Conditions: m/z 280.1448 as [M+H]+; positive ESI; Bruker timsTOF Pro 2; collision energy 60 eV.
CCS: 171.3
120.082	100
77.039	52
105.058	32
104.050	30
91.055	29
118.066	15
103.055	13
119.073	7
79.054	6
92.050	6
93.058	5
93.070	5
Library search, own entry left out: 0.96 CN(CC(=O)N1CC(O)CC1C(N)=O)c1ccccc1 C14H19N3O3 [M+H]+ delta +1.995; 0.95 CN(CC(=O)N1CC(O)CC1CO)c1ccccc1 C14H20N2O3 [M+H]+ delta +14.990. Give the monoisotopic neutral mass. 279.1372. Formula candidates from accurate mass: C17H17N3O (+1.3 ppm), C14H18FN3O2 (-2.8 ppm), C11H19F2N3O3 (-6.9 ppm), C13H23ClFNO2 (-9.4 ppm); 16 CHNOPSFCl formulas within 10 ppm. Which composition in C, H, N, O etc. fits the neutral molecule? C17H17N3O. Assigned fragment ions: 120.082 C8H10N+, 105.058 C7H7N+, 104.050 C7H6N+, 91.055 C7H7+, 77.039 C6H5+. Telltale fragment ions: 77.039 = phenyl. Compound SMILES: c1ccccc1N(C)Cc1nnc(-c2ccc(C)cc2)o1.
